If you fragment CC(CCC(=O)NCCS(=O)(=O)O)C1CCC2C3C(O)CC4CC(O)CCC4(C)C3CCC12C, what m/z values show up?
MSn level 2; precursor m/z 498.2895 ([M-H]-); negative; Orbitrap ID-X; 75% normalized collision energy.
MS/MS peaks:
79.9567: 100 "O3S-"
106.9801: 37 "C2H3O3S-"
124.0065: 33 "C2H6NO3S-"
80.9645: 31 "HO3S-"
498.2883: 7 "C26H44NO6S-"
94.9801: 3 "CH3O3S-"
